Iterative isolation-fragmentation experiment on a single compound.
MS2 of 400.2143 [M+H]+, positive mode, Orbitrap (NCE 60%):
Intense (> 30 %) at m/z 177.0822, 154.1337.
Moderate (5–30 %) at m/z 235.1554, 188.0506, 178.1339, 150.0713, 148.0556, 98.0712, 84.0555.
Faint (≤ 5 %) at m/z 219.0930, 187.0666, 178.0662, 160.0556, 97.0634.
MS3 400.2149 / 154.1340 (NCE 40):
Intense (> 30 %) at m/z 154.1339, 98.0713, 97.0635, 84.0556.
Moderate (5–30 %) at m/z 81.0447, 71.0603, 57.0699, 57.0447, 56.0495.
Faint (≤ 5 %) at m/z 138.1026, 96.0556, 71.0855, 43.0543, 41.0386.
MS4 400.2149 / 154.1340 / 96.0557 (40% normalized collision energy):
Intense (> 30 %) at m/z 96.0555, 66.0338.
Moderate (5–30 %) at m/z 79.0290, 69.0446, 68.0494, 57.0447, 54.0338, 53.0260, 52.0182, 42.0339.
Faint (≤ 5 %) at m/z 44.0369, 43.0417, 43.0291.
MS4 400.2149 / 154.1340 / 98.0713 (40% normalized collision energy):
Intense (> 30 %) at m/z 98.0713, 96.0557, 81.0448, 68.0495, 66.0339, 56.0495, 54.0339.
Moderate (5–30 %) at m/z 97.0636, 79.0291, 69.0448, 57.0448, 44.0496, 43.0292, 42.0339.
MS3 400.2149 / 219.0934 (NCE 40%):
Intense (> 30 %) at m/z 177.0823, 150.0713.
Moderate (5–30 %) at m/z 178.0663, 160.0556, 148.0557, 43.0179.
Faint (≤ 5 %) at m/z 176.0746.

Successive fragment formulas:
C21H27FN5O2+, minus C13H11FN2O2 gives C8H16N3+, minus C4H10 gives C4H6N3+
C21H27FN5O2+, minus C13H11FN2O2 gives C8H16N3+, minus C4H8 gives C4H8N3+
C21H27FN5O2+, minus C9H15N3O gives C12H12FN2O+
{"formula": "C21H26FN5O2", "smiles": "CC(=O)NC(Cc1c[nH]c2cc(F)ccc12)C(=O)Nc1cc(CC(C)(C)C)[nH]n1"}
